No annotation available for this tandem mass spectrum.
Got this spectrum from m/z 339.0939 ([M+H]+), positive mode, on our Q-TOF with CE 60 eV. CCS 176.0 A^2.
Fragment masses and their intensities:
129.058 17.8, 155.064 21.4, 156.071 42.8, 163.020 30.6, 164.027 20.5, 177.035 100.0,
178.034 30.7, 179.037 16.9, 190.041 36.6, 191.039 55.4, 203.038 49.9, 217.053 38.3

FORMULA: C16H19ClN2O2S
NAME: 4-(6-chloroquinolin-4-yl)-2-ethyl-6-methyl-1lambda6-thiomorpholine-1,1-dione
SMILES: CCC1CN(c2ccnc3ccc(Cl)cc23)CC(C)S1(=O)=O
